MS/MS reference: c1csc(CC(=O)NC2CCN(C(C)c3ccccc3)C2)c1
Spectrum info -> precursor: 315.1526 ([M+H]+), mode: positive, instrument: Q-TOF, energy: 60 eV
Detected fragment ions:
SHORT: 87.0920
MEDIUM: 70.0654,97.0108,103.0546
TALL: 77.0388,79.0544,105.0701
CCS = 177.3
